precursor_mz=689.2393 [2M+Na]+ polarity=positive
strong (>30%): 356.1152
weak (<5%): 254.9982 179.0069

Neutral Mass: 333.1259
Formula: C15H19N5O2S
Precursor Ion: C30H38N10NaO4S2+
Instrument: Bruker timsTOF Pro 2
Collision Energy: 40 eV
Ccs: 241.4
